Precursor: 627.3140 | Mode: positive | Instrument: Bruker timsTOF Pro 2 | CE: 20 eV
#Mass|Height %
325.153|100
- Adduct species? [2M+Na]+
- Neutral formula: C17H22N2O3
